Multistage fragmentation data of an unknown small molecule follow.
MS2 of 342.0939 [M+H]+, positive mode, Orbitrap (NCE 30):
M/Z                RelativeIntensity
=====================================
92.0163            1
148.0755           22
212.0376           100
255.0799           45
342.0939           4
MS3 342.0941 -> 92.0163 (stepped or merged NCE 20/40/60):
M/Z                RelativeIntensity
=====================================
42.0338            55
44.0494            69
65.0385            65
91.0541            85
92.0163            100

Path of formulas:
C14H20N3O3S2+ -(C12H14N2O2S)-> C2H6NOS+
Formula: C14H19N3O3S2
Smiles: CCSC1=NCCN1C(=O)c1ccc(S(=O)(=O)N(C)C)cc1
